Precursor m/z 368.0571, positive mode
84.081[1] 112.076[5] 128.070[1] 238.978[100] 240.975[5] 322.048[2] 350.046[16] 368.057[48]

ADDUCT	[M+H]+
NEUTRAL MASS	367.0490
FORMULA	C16H15Cl2N3O3
FRAGMENTS	350.046 C16H14Cl2N3O2+; 238.978 C10H5Cl2N2O+; 112.076 C6H10NO+
RDBE	10
SMILES	O=C(O)C1CCCN(C(=O)c2cnn(-c3ccc(Cl)cc3Cl)c2)C1
NAME	1-[1-(2,4-dichlorophenyl)-1H-pyrazole-4-carbonyl]piperidine-3-carboxylic acid
INSTRUMENT	Bruker timsTOF Pro 2
COLLISION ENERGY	20 eV
CCS	184.9
